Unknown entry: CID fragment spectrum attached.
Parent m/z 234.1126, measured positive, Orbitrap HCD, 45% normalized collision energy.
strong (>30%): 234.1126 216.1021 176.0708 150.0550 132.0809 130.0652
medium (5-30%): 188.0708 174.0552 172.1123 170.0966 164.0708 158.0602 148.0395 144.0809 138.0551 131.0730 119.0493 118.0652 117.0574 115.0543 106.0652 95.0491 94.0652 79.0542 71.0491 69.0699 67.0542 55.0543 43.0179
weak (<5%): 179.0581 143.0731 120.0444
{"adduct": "[M+H]+", "formula": "C13H15NO3", "smiles": "O=C(O)c1ccc(N2CC3CCC(C2)O3)cc1"}
